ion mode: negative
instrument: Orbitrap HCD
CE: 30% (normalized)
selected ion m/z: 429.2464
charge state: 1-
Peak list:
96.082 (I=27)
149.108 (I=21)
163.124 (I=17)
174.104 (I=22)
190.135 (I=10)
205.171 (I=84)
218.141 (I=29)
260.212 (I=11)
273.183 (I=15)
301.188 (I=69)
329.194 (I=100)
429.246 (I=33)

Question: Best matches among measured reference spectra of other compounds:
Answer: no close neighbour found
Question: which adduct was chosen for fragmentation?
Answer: [M-H]-
Question: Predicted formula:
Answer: C19H30N10O2
Question: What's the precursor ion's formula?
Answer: C19H29N10O2-
Question: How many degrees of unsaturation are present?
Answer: 10
Question: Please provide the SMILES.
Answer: CC(C)(C)n1cc(CN(Cc2cn(CC(=O)O)nn2)Cc2cn(C(C)(C)C)nn2)nn1
Question: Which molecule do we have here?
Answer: BTTAA
